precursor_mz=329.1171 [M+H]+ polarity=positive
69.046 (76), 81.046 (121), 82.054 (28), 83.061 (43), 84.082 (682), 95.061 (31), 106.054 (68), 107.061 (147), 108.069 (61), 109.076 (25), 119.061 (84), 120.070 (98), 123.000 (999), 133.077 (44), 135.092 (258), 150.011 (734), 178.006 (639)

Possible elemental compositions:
C17H17ClN4O (+2.2 ppm), C15H22ClN2O2P (-2.8 ppm), C14H23ClF2O2S (+7.0 ppm); 67 CHNOPSFCl formulas within 10 ppm
Which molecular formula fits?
C17H17ClN4O
Which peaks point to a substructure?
84.082 = tetrahydropyridinium (piperidine type)
Give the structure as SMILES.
C1CCC(c2ncc[nH]2)N(C(=O)c2cc3cc(Cl)ccc3[nH]2)C1
What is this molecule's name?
5-chloro-2-[2-(1H-imidazol-2-yl)piperidine-1-carbonyl]-1H-indole
Which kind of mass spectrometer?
Bruker timsTOF Pro 2
CE:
60 eV
Collision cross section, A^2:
182.3
